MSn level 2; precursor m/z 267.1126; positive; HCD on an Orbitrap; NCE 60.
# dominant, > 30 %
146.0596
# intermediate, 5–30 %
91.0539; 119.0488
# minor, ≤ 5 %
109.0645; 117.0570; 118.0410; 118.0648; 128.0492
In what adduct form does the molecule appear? [M+H]+
Monoisotopic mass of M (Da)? 266.1055
Can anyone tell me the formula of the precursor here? C16H15N2O2+
Top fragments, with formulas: 146.0596 C9H8NO+, 119.0488 C8H7O+, 118.0648 C8H8N+, 91.0539 C7H7+
Which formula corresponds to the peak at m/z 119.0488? C8H7O+
Identify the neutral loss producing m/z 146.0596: C7H7NO
Any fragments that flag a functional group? 91.0539 = benzyl/tropylium
What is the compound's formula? C16H14N2O2
rdbe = 11
functional_groups: amide, lactam, benzene ring
Write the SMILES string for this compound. O=C(CN1Cc2ccccc2C1=O)Nc1ccccc1
